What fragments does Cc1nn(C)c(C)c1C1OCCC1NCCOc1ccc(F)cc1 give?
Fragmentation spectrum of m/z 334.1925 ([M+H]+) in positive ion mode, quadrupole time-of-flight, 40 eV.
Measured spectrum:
MEDIUM (5-30%): [137.108 / 139.056 [C8H8FO+] / 195.137 / 166.098 / 109.077 / 334.193 [C18H25FN3O2+] / 168.082 [C9H11FNO+] / 125.040 [C7H6FO+] / 112.076 [C6H10NO+] / 151.087 [C8H11N2O+] / 149.108 / 109.045 [C7H6F+] / 141.103 [C7H13N2O+]]
STRONG (30-100%): [123.092 / 139.087 [C7H11N2O+] / 111.092 [C6H11N2+] / 164.119 / 179.119 / 196.078 [C10H11FNO2+] / 224.109 [C12H15FNO2+]]
